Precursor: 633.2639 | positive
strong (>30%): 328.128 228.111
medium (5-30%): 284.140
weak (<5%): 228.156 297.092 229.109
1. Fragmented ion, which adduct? [2M+Na]+
2. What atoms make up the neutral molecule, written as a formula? C15H19N3O4
3. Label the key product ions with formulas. 328.128 C15H19N3NaO4+; 228.111 C11H15N3NaO+
4. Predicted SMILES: CC(C(=O)O)C(=O)N1CCN(c2ccc(C(N)=O)cc2)CC1
5. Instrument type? Bruker timsTOF Pro 2
6. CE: stepped 20/40/60 eV
7. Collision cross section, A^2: 221.1
